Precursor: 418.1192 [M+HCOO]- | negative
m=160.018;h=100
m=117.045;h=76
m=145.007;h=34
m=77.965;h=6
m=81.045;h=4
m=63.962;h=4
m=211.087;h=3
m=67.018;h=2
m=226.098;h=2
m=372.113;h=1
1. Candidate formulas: C17H19N5O3S (+0.4 ppm), C9H20F5N5O3S (+0.8 ppm), C20H15F4N3 (+2.1 ppm); 49 CHNOPSFCl formulas within 5 ppm
2. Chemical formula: C17H19N5O3S
3. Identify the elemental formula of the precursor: C18H20N5O5S-
4. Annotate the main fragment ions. 145.007 C4H5N2O2S-; 117.045 C7H5N2-; 77.965 NO2S-
5. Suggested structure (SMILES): Cn1cnc(S(=O)(=O)N2CCC(C(=O)Nc3cccc(C#N)c3)CC2)c1
6. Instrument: Orbitrap ID-X
7. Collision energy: NCE 60%
